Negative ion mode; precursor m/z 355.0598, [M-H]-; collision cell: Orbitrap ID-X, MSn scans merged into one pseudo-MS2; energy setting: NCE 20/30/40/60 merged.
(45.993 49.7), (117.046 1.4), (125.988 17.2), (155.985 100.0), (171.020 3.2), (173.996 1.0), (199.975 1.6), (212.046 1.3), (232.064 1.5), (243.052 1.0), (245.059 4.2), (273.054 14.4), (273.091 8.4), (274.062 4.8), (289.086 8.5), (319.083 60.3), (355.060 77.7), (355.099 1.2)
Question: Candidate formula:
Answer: C17H13ClN4O3
Question: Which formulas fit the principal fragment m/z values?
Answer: 319.083 C17H11N4O3-; 289.086 C17H11N3O2-; 273.091 C17H11N3O-; 155.985 C6H3ClNO2-; 125.988 C6H3ClO-; 45.993 NO2-
Question: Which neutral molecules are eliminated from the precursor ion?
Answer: ClH (hydrogen chloride) to 319.083
Question: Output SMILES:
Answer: Cc1cc(NC(=O)c2cc([N+](=O)[O-])ccc2Cl)n(-c2ccccc2)n1
